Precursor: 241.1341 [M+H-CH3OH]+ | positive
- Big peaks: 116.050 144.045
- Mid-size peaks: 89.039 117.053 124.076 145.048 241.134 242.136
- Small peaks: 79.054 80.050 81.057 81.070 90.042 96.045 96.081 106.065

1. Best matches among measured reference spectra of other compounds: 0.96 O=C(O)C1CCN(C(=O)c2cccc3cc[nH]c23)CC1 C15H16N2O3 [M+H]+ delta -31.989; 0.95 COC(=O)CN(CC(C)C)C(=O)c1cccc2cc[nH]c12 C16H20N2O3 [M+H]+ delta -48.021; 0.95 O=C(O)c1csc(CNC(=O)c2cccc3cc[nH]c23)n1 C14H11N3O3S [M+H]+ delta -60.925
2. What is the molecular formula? C16H20N2O2
3. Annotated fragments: 144.045 C9H6NO+, 124.076 C7H10NO+, 116.050 C8H6N+, 96.045 C5H6NO+
4. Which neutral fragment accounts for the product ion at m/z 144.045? C6H11N
5. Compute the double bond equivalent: 8
6. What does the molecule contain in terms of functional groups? amide; methoxy; benzene ring; indole; piperidine
7. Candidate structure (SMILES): COC1(C)CCCN(C(=O)c2ccc3[nH]ccc3c2)C1
8. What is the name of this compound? 5-(3-methoxy-3-methylpiperidine-1-carbonyl)-1H-indole
9. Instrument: Bruker timsTOF Pro 2
10. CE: stepped 20/40/60 eV
11. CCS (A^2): 155.8
